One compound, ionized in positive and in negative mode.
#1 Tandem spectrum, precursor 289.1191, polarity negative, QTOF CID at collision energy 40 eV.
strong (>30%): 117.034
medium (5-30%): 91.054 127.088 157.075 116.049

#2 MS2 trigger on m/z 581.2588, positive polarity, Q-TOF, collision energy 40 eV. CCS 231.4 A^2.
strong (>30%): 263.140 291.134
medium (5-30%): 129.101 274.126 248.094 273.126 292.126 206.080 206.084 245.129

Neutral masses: 290.1264 from 289.1191 as [M-H]-, 290.1258 from 581.2588 as [2M+H]+.
Formula: C15H18N2O4
Fragments: from the [2M+H]+ precursor, 291.134 C15H19N2O4+, 263.140 C14H19N2O3+, 248.094 C13H14NO4+, 206.080 C11H12NO3+, 129.101 C6H13N2O+
Smiles: CC1(C)C(=O)NCCN1C(=O)Cc1cccc(C(=O)O)c1
Name: 3-[2-(2,2-dimethyl-3-oxopiperazin-1-yl)-2-oxoethyl]benzoic acid
